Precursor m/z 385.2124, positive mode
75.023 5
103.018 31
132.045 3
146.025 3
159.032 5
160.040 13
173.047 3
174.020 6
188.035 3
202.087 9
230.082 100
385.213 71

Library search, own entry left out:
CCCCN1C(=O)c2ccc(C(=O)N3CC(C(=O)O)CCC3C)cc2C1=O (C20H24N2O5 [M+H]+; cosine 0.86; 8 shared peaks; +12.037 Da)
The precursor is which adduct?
[M+H]+
Based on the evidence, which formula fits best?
C22H28N2O4
Label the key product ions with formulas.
230.082 C13H12NO3+, 160.040 C9H6NO2+, 103.018 C7H3O+
Rings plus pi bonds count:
10
Substructure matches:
amide, imide, benzene ring, piperidine
Assigned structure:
c12cc(C(=O)N3CCC(C4CCOC4)CC3)ccc1C(=O)N(CCCC)C2=O
Which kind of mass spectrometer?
Bruker timsTOF Pro 2
CE:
20/40/60 eV combined
Collision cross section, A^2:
206.9
